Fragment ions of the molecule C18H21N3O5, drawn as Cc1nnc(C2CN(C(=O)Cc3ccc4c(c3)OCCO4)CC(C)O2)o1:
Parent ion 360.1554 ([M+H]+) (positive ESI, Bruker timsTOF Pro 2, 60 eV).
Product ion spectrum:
+++ 30-100%	123.0448 [C7H7O2+], 149.0604 [C9H9O2+]
++ 5-30%	77.0397 [C6H5+], 91.0550 [C7H7+], 93.0702 [C7H9+], 100.0762 [C5H10NO+], 105.0341 [C7H5O+], 121.0652 [C8H9O+]
CCS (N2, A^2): 179.2
